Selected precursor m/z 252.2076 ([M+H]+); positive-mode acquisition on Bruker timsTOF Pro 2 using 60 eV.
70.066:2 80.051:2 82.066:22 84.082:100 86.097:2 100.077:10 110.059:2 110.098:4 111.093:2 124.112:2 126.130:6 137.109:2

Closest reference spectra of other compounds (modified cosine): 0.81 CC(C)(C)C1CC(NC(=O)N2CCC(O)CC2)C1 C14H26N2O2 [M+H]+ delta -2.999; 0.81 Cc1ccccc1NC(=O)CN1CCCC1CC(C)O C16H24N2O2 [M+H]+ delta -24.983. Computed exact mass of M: 251.1998. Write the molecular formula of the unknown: C14H25N3O. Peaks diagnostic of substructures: 84.082 = tetrahydropyridinium (piperidine type). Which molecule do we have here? N-(1-cyanobutan-2-yl)-1-(propan-2-yl)piperidine-3-carboxamide. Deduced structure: N1(C(C)C)CCCC(C(=O)NC(CC)CC#N)C1.
